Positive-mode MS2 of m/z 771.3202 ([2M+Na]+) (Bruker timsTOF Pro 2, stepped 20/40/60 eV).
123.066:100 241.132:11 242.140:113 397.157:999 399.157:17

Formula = C20H26N2O3S
Smiles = CCCNC(=O)CCN(c1ccc(C)cc1)S(=O)(=O)c1ccc(C)cc1
